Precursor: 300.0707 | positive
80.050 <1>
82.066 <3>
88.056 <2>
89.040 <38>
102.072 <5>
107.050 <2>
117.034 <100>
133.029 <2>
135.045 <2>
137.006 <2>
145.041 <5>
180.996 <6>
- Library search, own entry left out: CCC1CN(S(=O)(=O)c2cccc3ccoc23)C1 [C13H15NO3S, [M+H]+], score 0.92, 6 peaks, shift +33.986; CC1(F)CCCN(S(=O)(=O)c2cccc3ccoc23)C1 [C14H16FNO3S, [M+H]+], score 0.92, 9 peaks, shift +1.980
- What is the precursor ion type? [M+H]+
- Formula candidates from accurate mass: C13H14FNO4S (+2.2 ppm), C11H17ClF2NO2P (-6.4 ppm), C14H15F2NS2 (+6.8 ppm), C11H20Cl2NO2P (+8.5 ppm); 46 CHNOPSFCl formulas within 10 ppm
- Determine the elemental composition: C13H14FNO4S
- State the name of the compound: [1-(1-benzofuran-7-sulfonyl)-4-fluoropyrrolidin-2-yl]methanol
- Output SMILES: O=S(=O)(c1cccc2ccoc12)N1CC(F)CC1CO
- Instrument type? Bruker timsTOF Pro 2
- Energy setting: 40 eV
- Collision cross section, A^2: 156.3
